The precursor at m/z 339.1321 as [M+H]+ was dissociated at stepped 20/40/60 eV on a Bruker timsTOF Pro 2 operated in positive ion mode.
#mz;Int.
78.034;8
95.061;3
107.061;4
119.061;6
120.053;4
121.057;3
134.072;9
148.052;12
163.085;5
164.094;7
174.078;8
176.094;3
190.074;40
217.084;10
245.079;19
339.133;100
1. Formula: C15H14N8O2
2. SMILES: Cn1ccnc1-c1cc(NC(=O)Cn2nc3ccccn3c2=O)[nH]n1
